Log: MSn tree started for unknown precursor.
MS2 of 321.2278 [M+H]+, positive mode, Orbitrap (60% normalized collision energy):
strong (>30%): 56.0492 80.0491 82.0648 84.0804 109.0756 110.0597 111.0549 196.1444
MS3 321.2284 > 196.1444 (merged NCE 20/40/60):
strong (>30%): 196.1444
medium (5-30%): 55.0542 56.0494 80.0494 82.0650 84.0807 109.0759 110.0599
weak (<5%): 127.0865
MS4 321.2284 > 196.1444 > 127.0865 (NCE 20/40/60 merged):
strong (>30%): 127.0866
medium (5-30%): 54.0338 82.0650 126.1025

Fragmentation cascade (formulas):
C17H29N4O2+ -(C7H11NO)-> C10H18N3O+ -(C4H7N)-> C6H11N2O+
FORMULA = C17H28N4O2
SMILES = C1CCCC(NC(=O)N2CCC(c3nnc(C(C)C)o3)CC2)C1
